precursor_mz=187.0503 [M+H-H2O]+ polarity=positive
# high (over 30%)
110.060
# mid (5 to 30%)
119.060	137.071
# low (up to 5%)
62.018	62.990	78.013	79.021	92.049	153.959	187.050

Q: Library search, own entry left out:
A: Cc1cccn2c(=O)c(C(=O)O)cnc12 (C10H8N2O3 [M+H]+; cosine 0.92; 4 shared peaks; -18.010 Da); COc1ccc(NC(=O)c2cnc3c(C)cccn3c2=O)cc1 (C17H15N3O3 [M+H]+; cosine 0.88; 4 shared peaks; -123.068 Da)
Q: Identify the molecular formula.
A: C10H8N2O3
Q: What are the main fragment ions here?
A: 119.060 C7H7N2+
Q: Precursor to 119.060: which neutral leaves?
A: C3O2
Q: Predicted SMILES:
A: Cc1ccn2c(=O)c(C(=O)O)cnc2c1
Q: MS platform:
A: Orbitrap ID-X
Q: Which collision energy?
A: 30% (normalized)
